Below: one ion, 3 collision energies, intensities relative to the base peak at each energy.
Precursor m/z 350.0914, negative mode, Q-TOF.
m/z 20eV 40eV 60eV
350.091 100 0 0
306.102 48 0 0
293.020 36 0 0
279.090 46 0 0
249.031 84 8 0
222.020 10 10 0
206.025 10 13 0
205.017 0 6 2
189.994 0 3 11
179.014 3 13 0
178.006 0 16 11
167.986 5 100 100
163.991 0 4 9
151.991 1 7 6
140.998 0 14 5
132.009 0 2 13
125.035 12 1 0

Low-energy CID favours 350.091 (C16H17ClN3O4-), whereas high-energy CID favours 167.986 (C7H3ClNO2-).
Adduct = [M-H]-
Fragments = 306.102 C15H17ClN3O2-, 293.020 C12H8ClN3O4-, 167.986 C7H3ClNO2-, 132.009 C7H2NO2-, 125.035 C5H5N2O2-
Formula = C16H18ClN3O4
Smiles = CC(C)COc1ccc(NC(=O)c2cc(C(=O)O)nn2C)cc1Cl
